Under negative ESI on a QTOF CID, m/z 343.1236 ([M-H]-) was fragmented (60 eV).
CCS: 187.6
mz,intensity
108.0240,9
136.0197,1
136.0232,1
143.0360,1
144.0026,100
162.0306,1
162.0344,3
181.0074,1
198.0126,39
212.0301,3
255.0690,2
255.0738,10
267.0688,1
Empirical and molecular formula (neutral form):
C16H22ClFN2O3
Give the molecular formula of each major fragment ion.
198.0126 C9H6ClFNO-, 144.0026 C6H4ClFN-, 108.0240 C6H3FN-
What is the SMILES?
COCC(O)CN1CCC(C(=O)Nc2ccc(F)c(Cl)c2)CC1
